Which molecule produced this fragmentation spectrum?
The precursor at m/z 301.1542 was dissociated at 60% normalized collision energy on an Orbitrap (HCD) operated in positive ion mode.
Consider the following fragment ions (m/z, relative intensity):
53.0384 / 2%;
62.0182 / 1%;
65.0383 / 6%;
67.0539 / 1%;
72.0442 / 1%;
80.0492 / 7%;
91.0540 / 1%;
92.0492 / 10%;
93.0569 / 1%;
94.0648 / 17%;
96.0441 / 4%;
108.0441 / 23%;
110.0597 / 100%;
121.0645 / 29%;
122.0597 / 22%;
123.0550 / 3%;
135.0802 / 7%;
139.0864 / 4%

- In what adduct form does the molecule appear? [M+H]+
- Can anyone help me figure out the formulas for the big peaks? 121.0645 C8H9O+; 110.0597 C6H8NO+; 108.0441 C6H6NO+
- Annotate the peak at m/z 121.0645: C8H9O+
- If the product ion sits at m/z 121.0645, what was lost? C9H12N2O2
- What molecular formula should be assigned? C17H20N2O3
- How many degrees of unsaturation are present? 9
- Please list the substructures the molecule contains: amide; methoxy; benzene ring; pyridine
- Give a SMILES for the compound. COc1ccc(CCC(=O)NCc2cccnc2OC)cc1
